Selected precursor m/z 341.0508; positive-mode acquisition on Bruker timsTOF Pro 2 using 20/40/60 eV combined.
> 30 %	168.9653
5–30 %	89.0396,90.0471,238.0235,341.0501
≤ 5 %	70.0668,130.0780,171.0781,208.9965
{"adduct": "[M+H]+", "neutral_mass": "340.0423", "precursor_ion": "C14H18BrN2O3+", "formula": "C14H17BrN2O3", "smiles": "c1c(Br)cccc1CN(CC(=O)NCC(=O)O)C1CC1", "name": "2-(2-{[(3-bromophenyl)methyl](cyclopropyl)amino}acetamido)acetic acid"}
